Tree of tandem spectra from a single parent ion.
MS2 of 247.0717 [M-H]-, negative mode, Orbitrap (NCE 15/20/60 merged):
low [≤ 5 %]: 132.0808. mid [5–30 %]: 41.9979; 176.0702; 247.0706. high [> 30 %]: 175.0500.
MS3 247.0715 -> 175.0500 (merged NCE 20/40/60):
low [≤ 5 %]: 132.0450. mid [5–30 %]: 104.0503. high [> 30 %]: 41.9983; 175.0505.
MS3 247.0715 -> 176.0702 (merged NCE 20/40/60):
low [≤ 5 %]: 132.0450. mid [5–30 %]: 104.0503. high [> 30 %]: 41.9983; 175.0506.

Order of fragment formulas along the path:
C12H11N2O4- -(C3H4O2)-> C9H7N2O2-
1. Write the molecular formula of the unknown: C12H12N2O4
2. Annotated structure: c1cccc(C2(CCC(=O)O)NC(=O)NC2=O)c1
